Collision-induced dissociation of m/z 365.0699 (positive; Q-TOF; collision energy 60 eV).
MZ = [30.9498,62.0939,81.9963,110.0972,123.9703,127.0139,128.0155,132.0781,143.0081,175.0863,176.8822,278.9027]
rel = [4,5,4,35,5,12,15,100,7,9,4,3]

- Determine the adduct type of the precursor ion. [M+Na]+
- Neutral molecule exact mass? 342.0805
- Formula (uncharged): C15H19ClN2O3S
- Structure, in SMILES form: Cc1cccc(Cl)c1S(=O)(=O)N1CC2CCCC2C1C(N)=O
